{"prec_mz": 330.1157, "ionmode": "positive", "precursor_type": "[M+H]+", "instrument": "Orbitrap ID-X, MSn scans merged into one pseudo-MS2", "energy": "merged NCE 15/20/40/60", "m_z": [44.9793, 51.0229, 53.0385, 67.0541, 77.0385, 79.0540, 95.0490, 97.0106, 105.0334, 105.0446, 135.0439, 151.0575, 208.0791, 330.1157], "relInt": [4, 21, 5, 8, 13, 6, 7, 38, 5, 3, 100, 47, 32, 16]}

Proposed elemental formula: C18H19NO3S
Please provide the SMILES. O=C(NCc1ccc2c(c1)OCO2)C1(c2cccs2)CCCC1
